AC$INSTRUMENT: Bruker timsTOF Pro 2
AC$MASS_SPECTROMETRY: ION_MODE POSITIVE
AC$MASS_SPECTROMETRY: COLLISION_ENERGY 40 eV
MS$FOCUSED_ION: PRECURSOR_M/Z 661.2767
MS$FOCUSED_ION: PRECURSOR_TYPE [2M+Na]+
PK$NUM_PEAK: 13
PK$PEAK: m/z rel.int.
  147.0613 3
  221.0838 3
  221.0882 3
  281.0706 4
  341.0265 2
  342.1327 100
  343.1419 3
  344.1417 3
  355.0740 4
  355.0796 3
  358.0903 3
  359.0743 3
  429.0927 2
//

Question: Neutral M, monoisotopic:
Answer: 319.1433
Question: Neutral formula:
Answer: C18H17N5O
Question: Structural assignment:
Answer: Cc1cc(N2CCCC2C(N)=O)n2c(nc3ccccc32)c1C#N
